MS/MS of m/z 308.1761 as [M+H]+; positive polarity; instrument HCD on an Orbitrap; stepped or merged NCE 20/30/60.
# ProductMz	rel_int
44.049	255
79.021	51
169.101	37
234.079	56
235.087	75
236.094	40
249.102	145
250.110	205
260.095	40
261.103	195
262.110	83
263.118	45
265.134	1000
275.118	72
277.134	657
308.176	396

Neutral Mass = 307.1685
Candidate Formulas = C11H23ClFN7 (+0.2 ppm), C19H21N3O (+1.2 ppm), C11H22F5N3O (+1.7 ppm), C9H19F2N9O (+2.5 ppm), C11H25N5O3S (+3.3 ppm); 9 CHNOPSFCl formulas within 5 ppm
Formula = C19H21N3O
Rdbe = 11
Class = Organoheterocyclic compounds > Benzazepines
Name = Alcaftadine
Smiles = CN1CCC(=C2c3ccccc3CCn3c(C=O)cnc32)CC1
